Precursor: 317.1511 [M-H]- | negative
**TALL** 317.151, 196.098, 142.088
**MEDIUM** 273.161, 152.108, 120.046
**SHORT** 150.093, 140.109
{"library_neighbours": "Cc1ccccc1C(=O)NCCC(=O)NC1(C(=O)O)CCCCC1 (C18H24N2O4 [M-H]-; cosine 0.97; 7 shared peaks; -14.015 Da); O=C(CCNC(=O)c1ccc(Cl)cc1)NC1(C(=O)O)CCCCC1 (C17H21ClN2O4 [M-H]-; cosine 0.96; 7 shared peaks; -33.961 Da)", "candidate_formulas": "C17H22N2O4 (+1.3 ppm), C16H27ClO4 (-4.4 ppm), C17H23ClN4 (-8.6 ppm); 33 CHNOPSFCl formulas within 10 ppm", "formula": "C17H22N2O4", "fragments": "273.161 C16H21N2O2-, 196.098 C10H14NO3-, 152.108 C9H14NO-, 142.088 C7H12NO2-, 120.046 C7H6NO-", "neutral_losses": "CO2 (carbon dioxide) to 273.161", "rdbe": "8", "groups": "carboxylic acid; amide; benzene ring", "smiles": "C(=O)(CCNC(=O)c1ccccc1)NC1(C(=O)O)CCCCC1", "instrument": "Bruker timsTOF Pro 2", "collision_energy": "20/40/60 eV combined", "ccs": "177.5"}
